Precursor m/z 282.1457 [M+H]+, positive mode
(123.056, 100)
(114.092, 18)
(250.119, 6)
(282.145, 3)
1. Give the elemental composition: C13H19N3O4
2. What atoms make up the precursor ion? C13H20N3O4+
3. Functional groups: carboxylic acid, amide, methoxy, pyrrolidine, pyrazole
4. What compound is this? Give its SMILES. COCC1(C(=O)O)CCCN1C(=O)c1cn(C)nc1C
5. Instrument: Bruker timsTOF Pro 2
6. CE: 20 eV
7. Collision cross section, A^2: 162.5
